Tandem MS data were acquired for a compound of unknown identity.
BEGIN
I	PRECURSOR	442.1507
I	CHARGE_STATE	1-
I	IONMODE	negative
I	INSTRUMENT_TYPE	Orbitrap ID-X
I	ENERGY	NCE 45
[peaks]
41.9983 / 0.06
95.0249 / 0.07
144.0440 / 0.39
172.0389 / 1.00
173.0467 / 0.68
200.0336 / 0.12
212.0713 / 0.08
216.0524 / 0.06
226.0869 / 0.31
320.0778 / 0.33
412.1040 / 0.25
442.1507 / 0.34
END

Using [M-H]-, the arithmetic 442.1507 + 1.0073 gives 443.1580 Da for M.
Within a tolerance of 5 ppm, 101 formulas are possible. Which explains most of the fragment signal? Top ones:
C19H30ClN5OS2 -0.1 ppm, 93%
C18H30N5O2PS2 +0.3 ppm, 93%
C18H22N9O3P -0.8 ppm, 93%
C19H22ClN9O2 -1.2 ppm, 100%
C24H21N5O4 -3.1 ppm, 100%
Result: C24H21N5O4 (-3.1 ppm, RDBE 17). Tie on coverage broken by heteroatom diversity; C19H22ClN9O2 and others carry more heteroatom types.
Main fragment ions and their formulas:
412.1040 C22H14N5O4-, loss of C2H6
320.0778 C16H10N5O3-, loss of C8H10O
226.0869 C14H12NO2-, loss of C10H8N4O2
200.0336 C9H4N4O2-, loss of C15H16NO2
173.0467 C8H5N4O-, loss of C16H15NO3
172.0389 C8H4N4O-, loss of C16H16NO3
144.0440 C7H4N4-, loss of C17H16NO4
95.0249 C4H3N2O-, loss of C20H17N3O3
41.9983 CNO-, loss of C23H20N4O3; cyanate
Suggested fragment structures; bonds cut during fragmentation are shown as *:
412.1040 *Oc1ccc(C(NC(=O)c2cnc(-c3cccnn3)[nH]c2=O)c2ccc(O*)cc2)cc1
200.0336 *C(=O)c1cnc(-c2cccnn2)[nH]c1=O
173.0467 *c1cnc(-c2cccnn2)[nH]c1=O
172.0389 *c1cnc(-c2cccnn2)[nH]c1=O
Correct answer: COc1ccc(C(NC(=O)c2cnc(-c3cccnn3)[nH]c2=O)c2ccc(OC)cc2)cc1 with formula C24H21N5O4
